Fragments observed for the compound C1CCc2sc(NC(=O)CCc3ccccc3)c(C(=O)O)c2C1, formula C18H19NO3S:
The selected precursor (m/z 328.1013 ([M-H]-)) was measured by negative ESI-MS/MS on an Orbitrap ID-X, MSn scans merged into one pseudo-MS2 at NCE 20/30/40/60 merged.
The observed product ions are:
103.055 [114] "C8H7-"
124.022 [28] "C6H6NS-"
125.043 [63] "C7H9S-"
131.050 [149] "C9H7O-"
149.060 [83]
151.046 [408] "C8H9NS-"
152.054 [179] "C8H10NS-"
158.061 [398]
196.043 [245] "C9H10NO2S-"
241.105 [26]
284.111 [999] "C17H18NOS-"
328.100 [838] "C18H18NO3S-"
